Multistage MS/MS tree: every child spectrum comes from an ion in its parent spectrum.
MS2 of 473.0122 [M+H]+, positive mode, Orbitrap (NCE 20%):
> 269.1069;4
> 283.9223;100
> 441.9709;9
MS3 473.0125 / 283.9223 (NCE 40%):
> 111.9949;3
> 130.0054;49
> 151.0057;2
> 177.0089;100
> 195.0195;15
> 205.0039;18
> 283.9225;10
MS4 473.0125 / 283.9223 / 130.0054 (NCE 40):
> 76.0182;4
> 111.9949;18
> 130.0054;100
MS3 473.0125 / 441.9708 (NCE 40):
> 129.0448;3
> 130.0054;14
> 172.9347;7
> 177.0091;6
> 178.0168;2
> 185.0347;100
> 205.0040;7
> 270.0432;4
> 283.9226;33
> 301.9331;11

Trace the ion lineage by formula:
C19H15BrClN6O2+, minus C10H11N3O gives C9H4BrClN3O+
C19H15BrClN6O2+, minus CH5N gives C18H10BrClN5O2+
{"formula": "C19H14BrClN6O2", "class": "Anilides", "smiles": "c1(C(=O)Nc2c(C)cc(C#N)cc2C(=O)NC)cc(Br)nn1-c1ncccc1Cl", "name": "Cyantraniliprole"}
